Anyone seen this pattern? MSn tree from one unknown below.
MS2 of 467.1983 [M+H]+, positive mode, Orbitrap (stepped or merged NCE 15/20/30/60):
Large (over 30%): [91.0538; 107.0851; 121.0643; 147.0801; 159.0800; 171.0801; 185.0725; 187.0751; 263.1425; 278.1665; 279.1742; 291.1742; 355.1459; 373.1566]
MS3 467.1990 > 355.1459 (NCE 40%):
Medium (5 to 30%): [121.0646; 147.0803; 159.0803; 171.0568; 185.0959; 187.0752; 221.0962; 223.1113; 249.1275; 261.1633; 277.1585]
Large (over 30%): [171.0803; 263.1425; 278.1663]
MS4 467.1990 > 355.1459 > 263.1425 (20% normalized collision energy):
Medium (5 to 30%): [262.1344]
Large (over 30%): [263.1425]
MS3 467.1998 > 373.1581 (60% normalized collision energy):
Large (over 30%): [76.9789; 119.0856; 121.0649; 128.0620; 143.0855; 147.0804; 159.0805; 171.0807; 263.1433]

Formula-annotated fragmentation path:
C25H33ClFO5+ -(C3H9FO3)-> C22H24ClO2+
C25H33ClFO5+ -(C6H6O)-> C19H27ClFO4+
{"formula": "C25H32ClFO5", "class": "Pregnane steroids", "smiles": "CCC(=O)OC1(C(=O)CCl)C(C)CC2C3CCC4=CC(=O)C=CC4(C)C3(F)C(O)CC21C", "name": "Clobetasol propionate"}
